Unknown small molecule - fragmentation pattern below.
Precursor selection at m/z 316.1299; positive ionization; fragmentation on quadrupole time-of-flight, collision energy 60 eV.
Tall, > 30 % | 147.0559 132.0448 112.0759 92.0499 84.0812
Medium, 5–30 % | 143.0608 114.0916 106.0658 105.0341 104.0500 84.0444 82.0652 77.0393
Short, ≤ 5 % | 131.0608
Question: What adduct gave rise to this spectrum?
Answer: [M+H]+
Question: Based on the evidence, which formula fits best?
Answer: C16H17N3O4
Question: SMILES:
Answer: O=C(O)C1CCCCN1C(=O)Cn1ncc(=O)c2ccccc21
